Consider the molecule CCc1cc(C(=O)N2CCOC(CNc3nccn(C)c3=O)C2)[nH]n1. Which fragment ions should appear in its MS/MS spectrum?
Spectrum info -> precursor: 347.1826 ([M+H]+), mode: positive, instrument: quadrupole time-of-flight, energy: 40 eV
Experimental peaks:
mz=347.1822 int=0.06
mz=225.1355 int=0.34
mz=182.0929 int=0.41
mz=167.0857 int=0.10
mz=166.0981 int=0.17
mz=164.0826 int=0.65
mz=138.0668 int=0.28
mz=123.0557 int=1.00
mz=122.0715 int=0.06
mz=111.0559 int=0.04
mz=100.0757 int=0.09
mz=82.0653 int=0.03
